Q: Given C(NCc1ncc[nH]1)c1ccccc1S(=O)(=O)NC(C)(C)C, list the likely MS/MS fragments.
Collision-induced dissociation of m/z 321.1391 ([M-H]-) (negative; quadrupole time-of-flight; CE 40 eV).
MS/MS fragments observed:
strong (>30%): 241.1016 [C11H17N2O2S-]
medium (5-30%): 134.0078 [C7H4NS-] 135.0364 136.0439 [C4H10NO2S-] 185.0390 [C7H9N2O2S-] 212.0750 [C10H14NO2S-]
weak (<5%): 132.0802 150.0025 [C7H4NOS-] 156.0110 [C6H6NO2S-] 225.0700 [C10H13N2O2S-] 242.0980
